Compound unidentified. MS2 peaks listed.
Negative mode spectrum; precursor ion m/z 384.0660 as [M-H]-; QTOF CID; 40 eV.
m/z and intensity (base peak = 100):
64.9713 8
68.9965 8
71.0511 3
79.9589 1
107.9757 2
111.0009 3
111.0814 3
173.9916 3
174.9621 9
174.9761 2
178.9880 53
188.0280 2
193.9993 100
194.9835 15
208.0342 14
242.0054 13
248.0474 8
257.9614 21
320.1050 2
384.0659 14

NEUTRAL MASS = 385.0726
PRECURSOR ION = C15H18ClF3NO3S-
FRAGMENTS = 257.9614 C7H4ClF3NO2S-, 178.9880 C7H3ClF3-, 174.9621 C6H4ClO2S-, 68.9965 CF3-, 64.9713 HO2S-
FORMULA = C15H19ClF3NO3S
RDBE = 5
GROUPS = alcohol, sulfonamide, benzene ring, trifluoromethyl, aryl chloride
SMILES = CC(C)C(O)C1(CNS(=O)(=O)c2ccc(Cl)cc2C(F)(F)F)CC1
